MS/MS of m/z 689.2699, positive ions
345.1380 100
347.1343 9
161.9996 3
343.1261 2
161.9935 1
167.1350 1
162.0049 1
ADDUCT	[2M+H]+
FORMULA	C17H20N4O2S
INSTRUMENT	Bruker timsTOF Pro 2
COLLISION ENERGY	20/40/60 eV combined
CCS	260.3
